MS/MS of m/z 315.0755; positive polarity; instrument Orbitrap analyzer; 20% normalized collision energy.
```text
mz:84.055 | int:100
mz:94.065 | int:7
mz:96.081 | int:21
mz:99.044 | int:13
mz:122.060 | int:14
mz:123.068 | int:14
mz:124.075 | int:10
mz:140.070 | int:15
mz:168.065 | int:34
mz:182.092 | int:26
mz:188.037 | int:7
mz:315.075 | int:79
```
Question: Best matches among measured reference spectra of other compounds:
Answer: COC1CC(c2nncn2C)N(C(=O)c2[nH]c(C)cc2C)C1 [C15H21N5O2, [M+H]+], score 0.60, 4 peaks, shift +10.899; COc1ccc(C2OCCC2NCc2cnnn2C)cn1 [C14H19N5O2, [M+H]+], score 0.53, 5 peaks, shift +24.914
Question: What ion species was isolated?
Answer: [M]+
Question: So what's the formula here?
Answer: C11H15N4O5S+
Question: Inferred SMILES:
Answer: C[n+]1ccn(CC2(C)C(C(=O)O)N3C(=O)CC3S2(=O)=O)n1
